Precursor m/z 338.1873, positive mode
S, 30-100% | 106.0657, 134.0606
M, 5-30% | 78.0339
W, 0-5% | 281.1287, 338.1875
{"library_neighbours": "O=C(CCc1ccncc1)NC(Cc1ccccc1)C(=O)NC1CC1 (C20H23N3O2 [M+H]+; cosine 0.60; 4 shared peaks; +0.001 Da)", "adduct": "[M+H]+", "neutral_mass": "337.1790", "formula": "C20H23N3O2", "name": "N-cyclopropyl-3-phenyl-2-[3-(pyridin-2-yl)propanamido]propanamide", "smiles": "O=C(CCc1ccccn1)NC(Cc1ccccc1)C(=O)NC1CC1", "instrument": "Bruker timsTOF Pro 2", "collision_energy": "20/40/60 eV combined", "ccs": "182.1"}
